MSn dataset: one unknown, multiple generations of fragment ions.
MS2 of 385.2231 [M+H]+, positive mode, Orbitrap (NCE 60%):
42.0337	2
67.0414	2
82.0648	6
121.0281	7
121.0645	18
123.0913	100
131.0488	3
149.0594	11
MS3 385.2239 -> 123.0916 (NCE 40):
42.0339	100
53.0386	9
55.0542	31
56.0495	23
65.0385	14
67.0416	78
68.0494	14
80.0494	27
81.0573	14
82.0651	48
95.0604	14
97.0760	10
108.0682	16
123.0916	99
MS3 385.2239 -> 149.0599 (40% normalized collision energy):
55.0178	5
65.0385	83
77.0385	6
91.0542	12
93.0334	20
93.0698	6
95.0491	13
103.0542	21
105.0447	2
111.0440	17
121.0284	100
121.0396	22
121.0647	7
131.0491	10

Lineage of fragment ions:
C21H29N4O3+ -(C14H18N2O3)-> C7H11N2+
C21H29N4O3+ -(C12H20N4O)-> C9H9O2+
What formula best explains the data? C21H28N4O3. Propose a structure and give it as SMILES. CCOc1ccccc1C(=O)N1CCCC1C(=O)NC(C)c1cn(C)nc1C.
